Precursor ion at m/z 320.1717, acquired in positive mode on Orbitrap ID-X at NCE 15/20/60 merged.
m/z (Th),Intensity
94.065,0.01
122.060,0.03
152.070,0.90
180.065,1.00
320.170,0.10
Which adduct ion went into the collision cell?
[M+H]+
Formula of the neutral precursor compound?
C15H21N5O3
Assigned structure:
COc1cn(CC(=O)Nc2n[nH]c(CC(C)C)n2)c(C)cc1=O
